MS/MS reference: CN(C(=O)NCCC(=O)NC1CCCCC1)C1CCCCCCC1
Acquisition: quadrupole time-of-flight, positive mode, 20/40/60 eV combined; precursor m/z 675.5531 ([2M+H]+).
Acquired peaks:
productMz: 128.084 relInt: 8; productMz: 142.162 relInt: 48; productMz: 171.152 relInt: 7; productMz: 197.132 relInt: 33; productMz: 228.167 relInt: 12; productMz: 338.280 relInt: 100 annotation: C19H36N3O2+
